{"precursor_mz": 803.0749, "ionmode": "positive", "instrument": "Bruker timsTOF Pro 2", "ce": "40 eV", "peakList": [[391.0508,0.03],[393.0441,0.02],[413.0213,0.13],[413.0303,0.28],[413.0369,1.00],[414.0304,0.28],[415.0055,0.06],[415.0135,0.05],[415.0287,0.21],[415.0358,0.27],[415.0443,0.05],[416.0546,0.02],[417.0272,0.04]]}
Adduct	[2M+Na]+
Formula	C18H15ClN2O4S
